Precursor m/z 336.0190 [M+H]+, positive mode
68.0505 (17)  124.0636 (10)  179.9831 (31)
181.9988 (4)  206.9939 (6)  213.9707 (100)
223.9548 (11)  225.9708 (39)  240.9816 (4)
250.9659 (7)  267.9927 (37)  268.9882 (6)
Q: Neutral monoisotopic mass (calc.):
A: 335.0107
Q: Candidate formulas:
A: C15H11ClNO4P (+0.9 ppm), C12H9ClF3N3OS (+3.1 ppm), C10H11ClF4NO3P (+4.8 ppm); 100 CHNOPSFCl formulas within 10 ppm
Q: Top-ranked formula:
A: C12H9ClF3N3OS
Q: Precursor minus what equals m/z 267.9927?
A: C4H4O
Q: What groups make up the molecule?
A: thioether, pyridine, trifluoromethyl, aryl chloride
Q: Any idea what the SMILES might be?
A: FC(F)(F)c1cnc(SCc2noc(C3CC3)n2)c(Cl)c1
Q: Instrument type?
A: Bruker timsTOF Pro 2
Q: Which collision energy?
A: 40 eV
Q: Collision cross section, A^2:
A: 166.9
